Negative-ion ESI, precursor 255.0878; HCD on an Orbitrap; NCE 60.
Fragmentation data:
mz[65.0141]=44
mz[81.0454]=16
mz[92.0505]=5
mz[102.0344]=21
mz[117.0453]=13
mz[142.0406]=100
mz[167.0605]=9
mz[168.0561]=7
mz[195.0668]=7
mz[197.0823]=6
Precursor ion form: [M-H]-
Computed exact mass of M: 256.0960
Report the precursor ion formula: C13H11N4O2-
Major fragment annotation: 102.0344 C7H4N-; 81.0454 C4H5N2-; 65.0141 C3HN2-
The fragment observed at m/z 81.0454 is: C4H5N2-
Loss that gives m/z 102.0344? C6H7N3O2
Determine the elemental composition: C13H12N4O2
Assigned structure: Cn1ccc(-c2nc3ccccc3n2CC(=O)O)n1
